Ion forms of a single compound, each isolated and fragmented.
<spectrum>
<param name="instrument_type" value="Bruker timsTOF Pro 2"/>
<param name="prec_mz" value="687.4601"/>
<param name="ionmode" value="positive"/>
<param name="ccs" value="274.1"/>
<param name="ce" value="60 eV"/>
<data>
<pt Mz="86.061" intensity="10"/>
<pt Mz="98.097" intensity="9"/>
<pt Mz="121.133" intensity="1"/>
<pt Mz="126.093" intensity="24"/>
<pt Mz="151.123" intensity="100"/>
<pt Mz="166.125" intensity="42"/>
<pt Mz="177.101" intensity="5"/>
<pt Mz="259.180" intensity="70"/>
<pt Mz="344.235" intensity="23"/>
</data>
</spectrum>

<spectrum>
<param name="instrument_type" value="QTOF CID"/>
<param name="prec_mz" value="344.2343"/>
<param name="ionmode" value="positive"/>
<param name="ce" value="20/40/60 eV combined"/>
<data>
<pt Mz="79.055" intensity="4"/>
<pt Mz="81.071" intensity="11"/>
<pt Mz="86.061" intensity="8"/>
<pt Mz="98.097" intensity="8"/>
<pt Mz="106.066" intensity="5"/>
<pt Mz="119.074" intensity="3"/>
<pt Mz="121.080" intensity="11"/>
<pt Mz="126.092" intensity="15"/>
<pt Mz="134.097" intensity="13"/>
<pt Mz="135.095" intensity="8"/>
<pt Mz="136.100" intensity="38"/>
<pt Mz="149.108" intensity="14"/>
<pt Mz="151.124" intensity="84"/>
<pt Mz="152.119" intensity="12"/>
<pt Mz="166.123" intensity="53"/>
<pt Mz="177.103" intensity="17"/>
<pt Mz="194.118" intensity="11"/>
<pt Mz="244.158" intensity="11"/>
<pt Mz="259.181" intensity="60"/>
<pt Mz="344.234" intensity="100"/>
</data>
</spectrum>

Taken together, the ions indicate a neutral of 343.2264 from 687.4601 as [2M+H]+; 343.2270 from 344.2343 as [M+H]+.
formula: C20H29N3O2
fragments: from the [M+H]+ precursor, 259.181 C16H23N2O+, 177.103 C10H13N2O+, 166.123 C10H16NO+, 151.124 C9H15N2+, 136.100 C8H12N2+
smiles: Cc1c(NC(=O)C2CCC(NC(=O)C3CC3)CC2)cccc1N(C)C
name: 4-cyclopropaneamido-N-[3-(dimethylamino)-2-methylphenyl]cyclohexane-1-carboxamide
